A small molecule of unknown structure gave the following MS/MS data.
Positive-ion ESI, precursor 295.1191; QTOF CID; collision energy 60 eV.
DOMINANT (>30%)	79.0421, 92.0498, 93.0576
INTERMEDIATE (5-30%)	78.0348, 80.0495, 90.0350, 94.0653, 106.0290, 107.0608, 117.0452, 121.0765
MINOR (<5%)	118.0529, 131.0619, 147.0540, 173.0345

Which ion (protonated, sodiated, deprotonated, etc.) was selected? [M+H]+. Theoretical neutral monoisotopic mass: 294.1117. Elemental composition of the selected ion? C16H15N4O2+. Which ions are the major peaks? 117.0452 C7H5N2+, 93.0576 C6H7N+, 92.0498 C6H6N+, 80.0495 C5H6N+, 79.0421 C5H5N+. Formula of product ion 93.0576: C6H7N+. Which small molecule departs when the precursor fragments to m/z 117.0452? C9H10N2O2. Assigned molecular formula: C16H14N4O2. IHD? 12. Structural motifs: amide; pyridine. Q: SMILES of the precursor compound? CN(Cc1cccnc1)C(=O)c1cc(-c2cccnc2)on1.
